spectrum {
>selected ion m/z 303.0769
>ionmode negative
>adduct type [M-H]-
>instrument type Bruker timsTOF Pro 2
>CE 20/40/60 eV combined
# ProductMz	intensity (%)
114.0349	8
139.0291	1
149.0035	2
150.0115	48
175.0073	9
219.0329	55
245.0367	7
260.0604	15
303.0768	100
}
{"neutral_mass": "304.0839", "candidate_formulas": "C13H13ClN6O (+0.8 ppm), C7H18Cl2N6O3 (+8.0 ppm), C19H10F2N2 (+9.8 ppm); 61 CHNOPSFCl formulas within 10 ppm", "formula": "C13H13ClN6O", "fragments": "219.0329 C11H8ClN2O-, 175.0073 C9H4ClN2-, 150.0115 C8H5ClN-", "smiles": "CC(NC(=O)c1cc2ccc(Cl)cc2[nH]1)c1nnnn1C"}
